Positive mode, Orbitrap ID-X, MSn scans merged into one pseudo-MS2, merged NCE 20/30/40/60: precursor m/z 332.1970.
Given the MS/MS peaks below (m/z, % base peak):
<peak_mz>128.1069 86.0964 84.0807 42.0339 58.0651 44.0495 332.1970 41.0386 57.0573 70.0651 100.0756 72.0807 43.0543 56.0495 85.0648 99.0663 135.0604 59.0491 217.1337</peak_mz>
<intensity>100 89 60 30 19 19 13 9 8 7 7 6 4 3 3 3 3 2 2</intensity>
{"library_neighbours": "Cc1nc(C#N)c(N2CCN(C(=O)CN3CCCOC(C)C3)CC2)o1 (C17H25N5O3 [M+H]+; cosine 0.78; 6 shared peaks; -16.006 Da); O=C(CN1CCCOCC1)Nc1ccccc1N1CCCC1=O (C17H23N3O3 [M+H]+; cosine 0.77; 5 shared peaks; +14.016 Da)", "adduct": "[M+H]+", "candidate_formulas": "C18H25N3O3 (+0.4 ppm), C11H25N9OS (-1.7 ppm), C14H29F3NO2P (+2.8 ppm), C12H26N7O2P (+3.5 ppm), C16H30NO4P (-4.6 ppm); 13 CHNOPSFCl formulas within 5 ppm", "formula": "C18H25N3O3", "diagnostic_ions": "70.0651 = pyrrolinium (proline/pyrrolidine immonium)", "smiles": "C1COC(C)CN(CC(=O)Nc2ccccc2N2CCCC2=O)C1"}
